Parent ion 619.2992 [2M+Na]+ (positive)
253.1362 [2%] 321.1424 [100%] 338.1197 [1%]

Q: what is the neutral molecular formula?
C15H18N6O
Formula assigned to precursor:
C30H36N12NaO2+
Unsaturation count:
10
MS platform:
Bruker timsTOF Pro 2
Collision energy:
20 eV
CCS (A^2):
242.8
